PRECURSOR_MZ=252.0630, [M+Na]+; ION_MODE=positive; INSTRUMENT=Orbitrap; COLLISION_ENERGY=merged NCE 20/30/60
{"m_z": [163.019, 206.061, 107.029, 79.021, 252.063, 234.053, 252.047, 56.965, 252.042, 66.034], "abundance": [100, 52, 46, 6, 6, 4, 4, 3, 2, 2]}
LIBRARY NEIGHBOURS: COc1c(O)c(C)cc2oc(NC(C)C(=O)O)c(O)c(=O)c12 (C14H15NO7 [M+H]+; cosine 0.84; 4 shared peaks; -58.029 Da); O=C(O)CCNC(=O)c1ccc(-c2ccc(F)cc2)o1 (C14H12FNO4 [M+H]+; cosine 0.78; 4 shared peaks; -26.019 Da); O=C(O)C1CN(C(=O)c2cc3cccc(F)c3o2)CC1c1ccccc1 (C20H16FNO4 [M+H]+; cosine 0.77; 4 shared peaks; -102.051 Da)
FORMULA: C13H11NO3
